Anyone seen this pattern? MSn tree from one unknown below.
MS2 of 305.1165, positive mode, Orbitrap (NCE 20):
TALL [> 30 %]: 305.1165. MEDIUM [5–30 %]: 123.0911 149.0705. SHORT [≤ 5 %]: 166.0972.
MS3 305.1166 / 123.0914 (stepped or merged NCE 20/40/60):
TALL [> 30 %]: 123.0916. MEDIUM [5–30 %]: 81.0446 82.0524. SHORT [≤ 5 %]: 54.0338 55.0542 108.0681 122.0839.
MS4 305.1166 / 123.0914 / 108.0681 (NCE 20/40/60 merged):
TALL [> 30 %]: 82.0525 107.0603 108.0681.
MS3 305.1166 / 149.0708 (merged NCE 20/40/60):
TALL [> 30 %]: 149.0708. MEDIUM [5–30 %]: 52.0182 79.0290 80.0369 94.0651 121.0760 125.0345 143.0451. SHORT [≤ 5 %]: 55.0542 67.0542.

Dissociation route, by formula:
C15H18ClN4O+, minus C8H7ClN2O gives C7H11N2+, minus CH3 gives C6H8N2+
C15H18ClN4O+, minus C7H9ClN2 gives C8H9N2O+
- By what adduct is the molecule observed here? [M+H]+
- Which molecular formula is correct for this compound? C15H17ClN4O
- Which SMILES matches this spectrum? CC(NC(=O)c1cnc2n1CCCC2)c1ccc(Cl)cn1
